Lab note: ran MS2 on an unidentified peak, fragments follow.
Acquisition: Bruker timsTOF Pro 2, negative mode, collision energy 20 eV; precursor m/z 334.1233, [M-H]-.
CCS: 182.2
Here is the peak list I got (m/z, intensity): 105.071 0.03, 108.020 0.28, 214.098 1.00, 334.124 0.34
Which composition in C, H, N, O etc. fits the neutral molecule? C16H21N3O3S
Candidate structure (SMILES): CCS(=O)(=O)CCn1cc(NC(=O)Cc2ccccc2C)cn1
Give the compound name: N-{1-[2-(ethanesulfonyl)ethyl]-1H-pyrazol-4-yl}-2-(2-methylphenyl)acetamide
